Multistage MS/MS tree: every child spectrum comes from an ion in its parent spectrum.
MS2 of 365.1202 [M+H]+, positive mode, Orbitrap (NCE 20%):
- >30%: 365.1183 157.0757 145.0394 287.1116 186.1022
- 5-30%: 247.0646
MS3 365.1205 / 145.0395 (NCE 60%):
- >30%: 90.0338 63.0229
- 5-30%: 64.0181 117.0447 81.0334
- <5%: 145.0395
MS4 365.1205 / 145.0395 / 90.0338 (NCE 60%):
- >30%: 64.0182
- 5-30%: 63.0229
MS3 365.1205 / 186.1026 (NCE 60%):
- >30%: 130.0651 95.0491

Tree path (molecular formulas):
C20H15F2N4O+, minus C9H3F2NO gives C11H12N3+
Question: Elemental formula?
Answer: C20H14F2N4O
Question: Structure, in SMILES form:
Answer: O=C(c1cc2c(F)ccc(F)c2[nH]1)N1Cc2cnn(-c3ccccc3)c2C1
